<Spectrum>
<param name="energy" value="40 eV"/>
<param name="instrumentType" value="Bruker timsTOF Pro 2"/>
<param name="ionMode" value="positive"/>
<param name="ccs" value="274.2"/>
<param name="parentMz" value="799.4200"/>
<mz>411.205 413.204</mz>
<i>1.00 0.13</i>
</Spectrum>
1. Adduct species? [2M+Na]+
2. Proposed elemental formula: C17H32N4O4S
